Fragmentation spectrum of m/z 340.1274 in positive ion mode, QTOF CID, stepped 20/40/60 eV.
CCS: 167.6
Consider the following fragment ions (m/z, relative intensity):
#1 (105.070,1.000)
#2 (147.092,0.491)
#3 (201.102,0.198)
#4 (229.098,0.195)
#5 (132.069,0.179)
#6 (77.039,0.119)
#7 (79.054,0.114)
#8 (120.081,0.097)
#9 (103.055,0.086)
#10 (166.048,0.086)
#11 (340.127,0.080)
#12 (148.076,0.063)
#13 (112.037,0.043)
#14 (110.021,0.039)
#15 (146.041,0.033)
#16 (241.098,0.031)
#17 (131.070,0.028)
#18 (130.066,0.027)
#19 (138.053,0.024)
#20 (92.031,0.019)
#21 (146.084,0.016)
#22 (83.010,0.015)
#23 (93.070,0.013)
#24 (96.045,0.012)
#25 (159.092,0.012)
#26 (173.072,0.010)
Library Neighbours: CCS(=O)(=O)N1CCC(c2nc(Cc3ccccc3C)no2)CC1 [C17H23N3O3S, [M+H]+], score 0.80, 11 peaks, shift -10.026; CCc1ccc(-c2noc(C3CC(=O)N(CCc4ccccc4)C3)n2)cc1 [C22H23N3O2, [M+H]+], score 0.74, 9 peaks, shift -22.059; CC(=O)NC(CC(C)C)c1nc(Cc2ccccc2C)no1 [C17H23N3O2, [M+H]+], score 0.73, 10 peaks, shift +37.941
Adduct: [M+H]+
Candidate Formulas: C17H20F2NO2P (+0.4 ppm), C8H18ClF4N7O (+1.1 ppm), C16H16F3N3O2 (+2.0 ppm), C13H20ClF6N (+3.8 ppm), C10H21ClF3N3O4 (+8.4 ppm); 64 CHNOPSFCl formulas within 10 ppm
Formula: C16H16F3N3O2
Precursor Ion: C16H17F3N3O2+
Fragments: 229.098 C13H13N2O2+; 201.102 C12H13N2O+; 166.048 C6H7F3NO+; 147.092 C9H11N2+; 105.070 C8H9+; 103.055 C8H7+; 79.054 C6H7+; 77.039 C6H5+
Groups: lactam, benzene ring, trifluoromethyl
Smiles: Cc1ccc(Cc2noc(C3CC(=O)N(CC(F)(F)F)C3)n2)cc1
Name: 4-{3-[(4-methylphenyl)methyl]-1,2,4-oxadiazol-5-yl}-1-(2,2,2-trifluoroethyl)pyrrolidin-2-one
